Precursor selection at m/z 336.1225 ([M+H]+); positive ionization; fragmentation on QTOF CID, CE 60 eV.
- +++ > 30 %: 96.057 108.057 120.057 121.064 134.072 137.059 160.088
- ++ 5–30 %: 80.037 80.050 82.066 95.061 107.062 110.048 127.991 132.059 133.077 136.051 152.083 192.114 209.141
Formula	C15H18ClN5O2
Smiles	C(NC(=O)c1cc(Cl)c[nH]1)C1CC(OC)CN1c1ccncn1
Name	4-chloro-N-{[(2R,4R)-4-methoxy-1-(pyrimidin-4-yl)pyrrolidin-2-yl]methyl}-1H-pyrrole-2-carboxamide
